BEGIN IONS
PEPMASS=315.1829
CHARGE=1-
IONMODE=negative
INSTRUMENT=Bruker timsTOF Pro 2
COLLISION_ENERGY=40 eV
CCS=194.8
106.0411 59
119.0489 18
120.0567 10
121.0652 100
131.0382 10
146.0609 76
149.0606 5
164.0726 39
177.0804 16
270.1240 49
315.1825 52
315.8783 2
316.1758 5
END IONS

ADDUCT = [M-H]-
NEUTRAL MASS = 316.1899
FORMULA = C17H24N4O2
NEUTRAL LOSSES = C2H7N (dimethylamine or ethylamine) to 270.1240
GROUPS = amide, phenol, tertiary amine, benzene ring, pyrazole
SMILES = CCc1ccc(C(=O)NCC(c2cnn(C)c2)N(C)C)c(O)c1
